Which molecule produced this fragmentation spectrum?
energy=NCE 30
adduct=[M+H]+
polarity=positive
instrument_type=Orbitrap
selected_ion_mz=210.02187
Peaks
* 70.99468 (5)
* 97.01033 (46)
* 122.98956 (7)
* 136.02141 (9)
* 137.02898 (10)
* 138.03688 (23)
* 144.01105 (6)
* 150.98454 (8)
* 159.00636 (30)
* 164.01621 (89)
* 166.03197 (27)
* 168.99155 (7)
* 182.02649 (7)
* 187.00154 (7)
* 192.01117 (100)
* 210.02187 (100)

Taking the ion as [M+H]+, the neutral mass is 210.02187 - 1.0073 = 209.0146 Da.
The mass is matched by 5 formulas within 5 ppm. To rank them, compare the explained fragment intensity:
C9H7NO3S -0.3 ppm, 89%
C7H9F2NS2 +0.7 ppm, 22%
C7HF2N5O -1.5 ppm, 4%
Checked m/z 192.01117 again - fits C9H6NO2S+ under C9H7NO3S, nothing fits under C7H9F2NS2.
Scoring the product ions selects C9H7NO3S (mass error -0.3 ppm, RDBE 7).
Reading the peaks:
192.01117 C9H6NO2S+, loss of water (H2O)
166.03197 C8H8NOS+, loss of carbon dioxide (CO2)
164.01621 C8H6NOS+, loss of formic acid (or H2O + CO) (CH2O2)
138.03688 C7H8NS+, loss of C2O3
137.02898 C7H7NS+, loss of C2HO3
Substructures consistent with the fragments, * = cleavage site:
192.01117 *C(=O)c1coc(-c2csc(C)n2)c1
166.03197 *c1coc(-c2csc(C)n2)c1
164.01621 *c1coc(-c2csc(C)n2)c1
Output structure Cc1nc(-c2cc(C(=O)O)co2)cs1, formula C9H7NO3S.
